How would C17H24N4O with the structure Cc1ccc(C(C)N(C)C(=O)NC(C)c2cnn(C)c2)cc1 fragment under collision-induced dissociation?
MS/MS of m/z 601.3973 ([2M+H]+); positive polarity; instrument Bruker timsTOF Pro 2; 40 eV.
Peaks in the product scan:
75.0567 54 C2H7N2O+
101.0716 119 C4H9N2O+
109.0768 265 C6H9N2+
119.0861 999 C9H11+
162.1271 258
193.1363 119 C11H17N2O+
219.1494 553 C13H19N2O+
301.2005 409
